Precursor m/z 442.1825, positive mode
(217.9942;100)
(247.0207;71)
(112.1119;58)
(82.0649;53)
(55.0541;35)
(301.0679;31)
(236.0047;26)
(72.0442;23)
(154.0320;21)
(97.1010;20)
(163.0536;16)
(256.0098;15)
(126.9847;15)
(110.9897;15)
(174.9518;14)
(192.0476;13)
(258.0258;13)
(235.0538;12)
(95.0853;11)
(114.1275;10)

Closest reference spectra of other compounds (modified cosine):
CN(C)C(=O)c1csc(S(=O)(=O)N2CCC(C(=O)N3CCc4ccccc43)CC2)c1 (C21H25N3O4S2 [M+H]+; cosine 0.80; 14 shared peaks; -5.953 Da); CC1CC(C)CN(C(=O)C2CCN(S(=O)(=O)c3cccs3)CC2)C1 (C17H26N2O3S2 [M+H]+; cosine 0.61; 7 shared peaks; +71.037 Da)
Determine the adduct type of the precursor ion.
[M+H]+
Write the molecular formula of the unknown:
C20H31N3O4S2
Output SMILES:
CC1CCC(NC(=O)C2CCN(S(=O)(=O)c3cc(C(=O)N(C)C)cs3)CC2)CC1
So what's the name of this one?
1-{[4-(DIMETHYLCARBAMOYL)THIOPHEN-2-YL]SULFONYL}-N-(4-METHYLCYCLOHEXYL)PIPERIDINE-4-CARBOXAMIDE
Which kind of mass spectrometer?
Orbitrap ID-X
Energy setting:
60% (normalized)
